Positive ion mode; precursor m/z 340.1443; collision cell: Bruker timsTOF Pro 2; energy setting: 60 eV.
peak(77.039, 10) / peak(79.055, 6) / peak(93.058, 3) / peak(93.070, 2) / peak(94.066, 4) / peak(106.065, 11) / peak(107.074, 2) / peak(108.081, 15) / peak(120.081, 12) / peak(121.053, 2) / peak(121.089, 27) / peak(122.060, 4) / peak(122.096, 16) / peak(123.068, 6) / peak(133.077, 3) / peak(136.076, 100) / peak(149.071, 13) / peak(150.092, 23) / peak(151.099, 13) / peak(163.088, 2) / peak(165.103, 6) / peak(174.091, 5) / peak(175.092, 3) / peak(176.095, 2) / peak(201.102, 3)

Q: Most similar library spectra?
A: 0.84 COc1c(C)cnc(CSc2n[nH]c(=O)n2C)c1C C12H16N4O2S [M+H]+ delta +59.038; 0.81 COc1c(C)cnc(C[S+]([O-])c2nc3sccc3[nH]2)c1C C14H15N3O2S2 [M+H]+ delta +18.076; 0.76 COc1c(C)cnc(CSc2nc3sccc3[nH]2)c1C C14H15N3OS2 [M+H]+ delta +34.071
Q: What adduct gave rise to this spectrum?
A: [M+H]+
Q: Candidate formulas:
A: C12H15F2N9O (+0.8 ppm), C14H21N5O3S (+1.5 ppm), C13H23ClFN3O4 (+2.7 ppm), C16H19F2N3O3 (-7.1 ppm), C11H22ClF4N3O2 (+9.9 ppm); 51 CHNOPSFCl formulas within 10 ppm
Q: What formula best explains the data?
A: C14H21N5O3S
Q: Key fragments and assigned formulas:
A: 150.092 C9H12NO+, 136.076 C8H10NO+, 122.096 C8H12N+, 121.089 C8H11N+, 120.081 C8H10N+, 108.081 C7H10N+, 106.065 C7H8N+, 94.066 C6H8N+
Q: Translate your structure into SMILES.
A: COc1c(C)cnc(Cn2nnc(C(C)(C)S(C)(=O)=O)n2)c1C
Q: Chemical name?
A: 2-{[5-(2-methanesulfonylpropan-2-yl)-2H-1,2,3,4-tetrazol-2-yl]methyl}-4-methoxy-3,5-dimethylpyridine
